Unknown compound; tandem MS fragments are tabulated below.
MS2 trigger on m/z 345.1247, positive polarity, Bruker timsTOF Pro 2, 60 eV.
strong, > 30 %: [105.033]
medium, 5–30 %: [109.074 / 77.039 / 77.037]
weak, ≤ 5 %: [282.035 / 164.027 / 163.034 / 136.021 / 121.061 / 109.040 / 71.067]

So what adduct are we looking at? [M+Na]+
What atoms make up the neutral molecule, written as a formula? C16H22N2O3S
Identify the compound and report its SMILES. O=C(c1ccccc1)N1CCCC(S(=O)(=O)N2CCCC2)C1
